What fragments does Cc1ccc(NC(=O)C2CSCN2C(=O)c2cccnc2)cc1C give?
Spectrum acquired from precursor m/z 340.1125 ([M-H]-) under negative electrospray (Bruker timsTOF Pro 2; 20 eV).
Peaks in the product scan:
m/z	Rel. Int. %	assignment
138.003	4
147.057	7	C8H7N2O-
161.036	6	C8H5N2O2-
165.013	8	C7H5N2OS-
206.065	100	C11H12NOS-
225.103	7
294.125	11	C17H16N3O2-
340.113	32	C18H18N3O2S-
